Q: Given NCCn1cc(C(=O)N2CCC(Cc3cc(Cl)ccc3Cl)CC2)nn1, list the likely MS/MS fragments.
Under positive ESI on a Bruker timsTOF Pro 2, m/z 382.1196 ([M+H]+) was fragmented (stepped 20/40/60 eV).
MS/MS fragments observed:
<peaks>
68.0500   5 C4H6N+
70.0294   3 C3H4NO+
83.0609   12
95.0610   3
111.0556   100
113.0715   8
158.9767   14 C7H5Cl2+
184.9923   3 C9H7Cl2+
242.0501   16 C12H14Cl2N+
244.0654   36 C12H16Cl2N+
283.0768   3
311.0721   7
337.0873   4
339.0780   6 C15H17Cl2N4O+
354.1142   6
382.1198   23 C17H22Cl2N5O+
</peaks>
CCS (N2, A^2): 194.9
